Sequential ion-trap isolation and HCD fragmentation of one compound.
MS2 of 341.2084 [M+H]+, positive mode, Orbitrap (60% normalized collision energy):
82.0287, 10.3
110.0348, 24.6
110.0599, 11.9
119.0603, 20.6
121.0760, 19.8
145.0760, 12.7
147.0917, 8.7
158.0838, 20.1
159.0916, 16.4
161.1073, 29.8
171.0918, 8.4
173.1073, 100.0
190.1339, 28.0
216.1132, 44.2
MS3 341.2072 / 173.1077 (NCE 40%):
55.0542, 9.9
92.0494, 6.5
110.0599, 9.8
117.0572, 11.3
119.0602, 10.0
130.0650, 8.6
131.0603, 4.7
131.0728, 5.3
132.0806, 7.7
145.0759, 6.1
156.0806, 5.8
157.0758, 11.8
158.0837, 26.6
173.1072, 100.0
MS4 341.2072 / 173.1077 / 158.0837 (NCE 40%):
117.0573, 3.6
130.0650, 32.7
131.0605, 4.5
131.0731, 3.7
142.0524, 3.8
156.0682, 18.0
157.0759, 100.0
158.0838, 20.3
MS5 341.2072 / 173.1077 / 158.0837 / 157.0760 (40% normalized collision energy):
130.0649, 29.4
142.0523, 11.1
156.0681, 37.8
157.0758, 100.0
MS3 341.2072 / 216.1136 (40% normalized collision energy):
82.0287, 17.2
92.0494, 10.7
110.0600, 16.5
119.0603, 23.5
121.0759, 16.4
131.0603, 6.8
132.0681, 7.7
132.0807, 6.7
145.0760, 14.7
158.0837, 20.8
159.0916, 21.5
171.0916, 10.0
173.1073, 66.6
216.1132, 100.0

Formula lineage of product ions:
C18H25N6O+, minus C7H12N4O gives C11H13N2+, minus CH3 gives C10H10N2+, minus H gives C10H9N2+
C18H25N6O+, minus C6H11N3 gives C12H14N3O+
formula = C18H24N6O
smiles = c12ncccc1N1CCCC1CN(C(=O)Nc1cnn(C(C)C)c1)C2
